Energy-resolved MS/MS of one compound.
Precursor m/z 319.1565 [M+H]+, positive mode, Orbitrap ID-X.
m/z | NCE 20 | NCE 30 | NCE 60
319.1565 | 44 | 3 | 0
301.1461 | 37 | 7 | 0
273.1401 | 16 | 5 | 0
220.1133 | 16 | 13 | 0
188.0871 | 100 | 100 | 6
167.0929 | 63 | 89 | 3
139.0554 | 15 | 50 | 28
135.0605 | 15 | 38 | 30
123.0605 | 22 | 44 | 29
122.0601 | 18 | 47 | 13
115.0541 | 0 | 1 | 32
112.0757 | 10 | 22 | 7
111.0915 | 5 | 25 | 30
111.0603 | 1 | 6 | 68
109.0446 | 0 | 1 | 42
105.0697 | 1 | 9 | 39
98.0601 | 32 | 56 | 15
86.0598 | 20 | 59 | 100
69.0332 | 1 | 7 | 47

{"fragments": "301.1461 C16H18FN4O+, 167.0929 C7H11N4O+, 139.0554 C8H8FO+, 135.0605 C9H8F+, 123.0605 C8H8F+, 115.0541 C9H7+, 111.0603 C7H8F+, 109.0446 C7H6F+", "formula": "C16H19FN4O2", "smiles": "Cc1cc(F)ccc1C(O)Cn1cc(CN2CCCC2=O)nn1"}
